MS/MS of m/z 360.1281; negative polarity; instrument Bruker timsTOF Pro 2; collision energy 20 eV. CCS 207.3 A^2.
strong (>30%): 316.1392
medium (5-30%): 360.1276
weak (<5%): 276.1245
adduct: [M-H]-
candidate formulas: C17H17F2N5O2 (+1.0 ppm), C12H20F5N5S (-1.6 ppm), C20H16FN5O (+4.1 ppm), C10H22F2N5O5P (+7.5 ppm); 78 CHNOPSFCl formulas within 10 ppm
formula: C17H17F2N5O2
smiles: CC(C)n1ncc2c(C(=O)O)cc(C=Cc3cn(C)nc3C(F)F)nc21
